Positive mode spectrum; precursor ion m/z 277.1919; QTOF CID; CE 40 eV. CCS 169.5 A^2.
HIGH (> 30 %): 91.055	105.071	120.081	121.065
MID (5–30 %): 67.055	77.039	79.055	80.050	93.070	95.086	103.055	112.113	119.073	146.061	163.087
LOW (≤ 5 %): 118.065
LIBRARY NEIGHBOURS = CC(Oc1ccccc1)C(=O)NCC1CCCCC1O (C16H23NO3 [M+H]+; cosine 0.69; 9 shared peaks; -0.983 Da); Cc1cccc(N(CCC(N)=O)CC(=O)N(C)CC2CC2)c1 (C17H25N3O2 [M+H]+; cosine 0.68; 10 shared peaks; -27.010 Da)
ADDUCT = [M+H]+
CANDIDATE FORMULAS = C9H24N8S (+0.6 ppm), C13H25FN2O3 (-1.1 ppm), C16H24N2O2 (+3.1 ppm), C15H29ClO2 (-3.6 ppm), C13H28N2O2S (-9.1 ppm); 8 CHNOPSFCl formulas within 10 ppm
FORMULA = C16H24N2O2
FRAGMENTS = 146.061 C9H8NO+, 121.065 C8H9O+, 120.081 C8H10N+, 105.071 C8H9+, 95.086 C7H11+, 93.070 C7H9+, 91.055 C7H7+, 77.039 C6H5+
DIAGNOSTIC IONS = 91.055 = benzyl/tropylium; 77.039 = phenyl
RDBE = 6
SMILES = CCC1(CNC(=O)NCc2cccc(CO)c2)CCC1
